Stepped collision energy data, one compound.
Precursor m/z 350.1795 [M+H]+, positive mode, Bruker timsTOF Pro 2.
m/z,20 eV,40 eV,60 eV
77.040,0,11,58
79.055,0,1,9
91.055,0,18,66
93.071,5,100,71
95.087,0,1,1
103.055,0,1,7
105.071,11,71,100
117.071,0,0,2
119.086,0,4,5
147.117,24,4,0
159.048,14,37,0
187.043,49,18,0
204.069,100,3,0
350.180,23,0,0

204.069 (C8H14NO3S+) rules the low-energy spectrum, and 105.071 (C8H9+) rules the high-energy one.
{"fragments": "204.069 C8H14NO3S+, 187.043 C8H11O3S+, 159.048 C7H11O2S+, 147.117 C11H15+, 105.071 C8H9+, 93.071 C7H9+, 91.055 C7H7+, 77.040 C6H5+", "formula": "C19H27NO3S", "smiles": "Cc1ccccc1CC(C)(C)NC(=O)C1CC12CCS(=O)(=O)CC2"}
